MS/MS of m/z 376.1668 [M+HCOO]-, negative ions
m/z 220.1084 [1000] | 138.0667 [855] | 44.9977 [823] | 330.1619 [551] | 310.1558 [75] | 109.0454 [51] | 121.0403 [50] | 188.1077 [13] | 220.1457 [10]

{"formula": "C18H22FN3O2", "fragments": "330.1619 C18H21FN3O2-, 310.1558 C18H20N3O2-, 220.1084 C11H14N3O2-, 138.0667 C6H8N3O-, 121.0403 C6H5N2O-, 109.0454 C7H6F-", "smiles": "c1(F)ccccc1CC1(O)CCN(C(=O)CCc2cnc[nH]2)CC1", "name": "1-{4-[(2-fluorophenyl)methyl]-4-hydroxypiperidin-1-yl}-3-(1H-imidazol-4-yl)propan-1-one", "instrument": "Orbitrap ID-X", "collision_energy": "NCE 20%"}
